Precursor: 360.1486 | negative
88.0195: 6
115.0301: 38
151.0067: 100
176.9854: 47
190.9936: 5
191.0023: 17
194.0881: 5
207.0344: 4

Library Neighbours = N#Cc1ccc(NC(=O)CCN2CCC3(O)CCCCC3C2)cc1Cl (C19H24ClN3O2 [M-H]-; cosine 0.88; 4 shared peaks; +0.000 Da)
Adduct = [M-H]-
Candidate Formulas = C16H27NO6S (-0.1 ppm), C19H24ClN3O2 (+0.5 ppm), C14H29F2NO3S2 (+0.5 ppm), C13H24F4N3O2P (+4.6 ppm); 65 CHNOPSFCl formulas within 10 ppm
Formula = C19H24ClN3O2
Rdbe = 9
Smiles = CC1(C)CN(CCC(=O)Nc2ccc(C#N)c(Cl)c2)C1C1CCCO1
Instrument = Bruker timsTOF Pro 2
Collision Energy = 60 eV
Ccs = 211.2
